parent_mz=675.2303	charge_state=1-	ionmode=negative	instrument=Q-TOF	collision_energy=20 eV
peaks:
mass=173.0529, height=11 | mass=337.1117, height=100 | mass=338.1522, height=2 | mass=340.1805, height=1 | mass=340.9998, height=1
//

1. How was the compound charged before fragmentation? [2M-H]-
2. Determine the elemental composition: C15H16F2N4O3
3. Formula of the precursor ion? C30H31F4N8O6-
4. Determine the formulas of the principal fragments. 337.1117 C15H15F2N4O3-
